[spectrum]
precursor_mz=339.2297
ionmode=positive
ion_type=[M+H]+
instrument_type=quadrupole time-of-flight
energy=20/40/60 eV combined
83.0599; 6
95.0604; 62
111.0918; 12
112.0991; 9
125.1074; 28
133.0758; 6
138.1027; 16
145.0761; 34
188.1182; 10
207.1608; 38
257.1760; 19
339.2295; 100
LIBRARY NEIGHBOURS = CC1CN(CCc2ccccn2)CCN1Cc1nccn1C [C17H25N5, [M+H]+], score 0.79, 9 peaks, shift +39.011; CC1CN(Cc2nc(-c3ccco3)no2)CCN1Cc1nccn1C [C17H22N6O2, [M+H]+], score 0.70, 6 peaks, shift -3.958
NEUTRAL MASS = 338.2219
FORMULA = C19H26N6
FRAGMENTS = 257.1760 C15H21N4+, 207.1608 C11H19N4+, 188.1182 C11H14N3+, 145.0761 C9H9N2+, 138.1027 C7H12N3+, 125.1074 C7H13N2+, 111.0918 C6H11N2+, 95.0604 C5H7N2+
GROUPS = tertiary amine; benzene ring; imidazole
SMILES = Cn1ccnc1CN1CCCN(Cc2nc3ccccc3n2C)CC1
